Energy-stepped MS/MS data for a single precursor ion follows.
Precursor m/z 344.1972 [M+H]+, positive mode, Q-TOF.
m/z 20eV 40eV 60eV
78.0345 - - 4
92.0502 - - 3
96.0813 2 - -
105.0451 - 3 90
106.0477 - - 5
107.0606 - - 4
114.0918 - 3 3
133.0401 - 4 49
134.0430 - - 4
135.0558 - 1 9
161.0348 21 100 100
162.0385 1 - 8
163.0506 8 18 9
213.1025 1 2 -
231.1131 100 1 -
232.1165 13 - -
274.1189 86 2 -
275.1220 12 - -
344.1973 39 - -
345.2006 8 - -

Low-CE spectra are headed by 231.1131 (C13H15N2O2+); high-CE spectra are headed by 161.0348 (C8H5N2O2+).
Formula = C19H25N3O3
Name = 1-(2,2-dimethylpropyl)-7-{2-oxa-6-azaspiro[3.4]octane-6-carbonyl}-2,3-dihydro-1H-1,3-benzodiazol-2-one
Smiles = CC(C)(C)Cn1c(=O)[nH]c2cccc(C(=O)N3CCC4(COC4)C3)c21
